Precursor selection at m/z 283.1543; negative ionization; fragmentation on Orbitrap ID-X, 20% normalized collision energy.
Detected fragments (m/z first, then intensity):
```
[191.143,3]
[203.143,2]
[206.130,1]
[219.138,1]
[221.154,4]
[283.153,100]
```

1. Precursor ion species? [M-H]-
2. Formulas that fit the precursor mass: C10H25ClN4O3 (+0.2 ppm), C13H26F2O2S (-2.0 ppm), C9H17FN10 (-2.1 ppm), C8H21FN6O4 (+2.6 ppm), C15H24O5 (-2.8 ppm); 8 CHNOPSFCl formulas within 5 ppm
3. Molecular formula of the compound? C15H24O5
4. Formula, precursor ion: C15H23O5-
5. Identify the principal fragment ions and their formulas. 221.154 C14H21O2-
6. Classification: Hydroxy acids and derivatives / Alpha hydroxy acids and derivatives
7. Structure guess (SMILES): CC1(C)CCCC2(C)C1C(O)C=C(CO)C2(O)C(=O)O
